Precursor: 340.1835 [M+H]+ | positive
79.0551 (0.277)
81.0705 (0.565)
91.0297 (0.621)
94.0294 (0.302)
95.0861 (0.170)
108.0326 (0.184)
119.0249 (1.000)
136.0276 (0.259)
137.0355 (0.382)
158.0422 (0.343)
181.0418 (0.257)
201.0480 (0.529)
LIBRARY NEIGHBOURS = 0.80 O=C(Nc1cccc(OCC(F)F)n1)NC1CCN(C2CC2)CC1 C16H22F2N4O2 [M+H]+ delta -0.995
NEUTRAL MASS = 339.1758
CANDIDATE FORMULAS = C19H27ClFNO (-0.9 ppm), C17H23F2N3O2 (+1.2 ppm), C14H24F3N3O3 (-2.2 ppm); 32 CHNOPSFCl formulas within 10 ppm
FORMULA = C17H23F2N3O2
SMILES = CC1CCN(C(=O)Nc2cccc(OCC(F)F)n2)CC12CCC2
INSTRUMENT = Bruker timsTOF Pro 2
COLLISION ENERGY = 60 eV
CCS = 182.7
